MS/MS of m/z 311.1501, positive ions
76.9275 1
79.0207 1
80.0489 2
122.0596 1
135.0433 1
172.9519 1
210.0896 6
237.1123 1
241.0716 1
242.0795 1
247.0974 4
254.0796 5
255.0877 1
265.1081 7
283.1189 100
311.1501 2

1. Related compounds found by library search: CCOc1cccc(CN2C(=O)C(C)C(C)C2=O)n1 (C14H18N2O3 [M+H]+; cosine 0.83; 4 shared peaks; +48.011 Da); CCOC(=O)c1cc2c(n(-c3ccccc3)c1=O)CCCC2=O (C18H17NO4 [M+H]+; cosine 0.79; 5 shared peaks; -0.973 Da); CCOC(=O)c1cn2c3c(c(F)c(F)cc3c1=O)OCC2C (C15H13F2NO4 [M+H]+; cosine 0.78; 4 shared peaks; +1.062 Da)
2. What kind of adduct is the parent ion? [M+H]+
3. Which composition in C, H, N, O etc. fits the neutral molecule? C17H18N4O2
4. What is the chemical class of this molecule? Azoles / Triazoles
5. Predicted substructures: ester, benzene ring, pyrimidine
6. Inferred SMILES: CCCc1c(C(=O)OCC)cnc2nc(-c3ccccc3)nn12
7. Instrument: Orbitrap ID-X
8. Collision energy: NCE 45%
